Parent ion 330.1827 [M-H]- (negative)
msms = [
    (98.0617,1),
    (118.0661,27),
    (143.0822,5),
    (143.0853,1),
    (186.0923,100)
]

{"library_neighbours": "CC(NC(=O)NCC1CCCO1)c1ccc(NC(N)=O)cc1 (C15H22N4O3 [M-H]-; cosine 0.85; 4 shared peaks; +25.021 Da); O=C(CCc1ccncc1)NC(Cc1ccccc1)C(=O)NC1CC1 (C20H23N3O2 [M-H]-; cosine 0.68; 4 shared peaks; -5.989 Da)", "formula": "C18H25N3O3", "fragments": "186.0923 C12H12NO-; 143.0822 C6H11N2O2-; 118.0661 C8H8N-", "smiles": "C1CC1C(=O)Nc1ccc(C(C)NC(=O)N2CCOCC2C)cc1", "instrument": "Bruker timsTOF Pro 2", "collision_energy": "40 eV", "ccs": "196.0"}
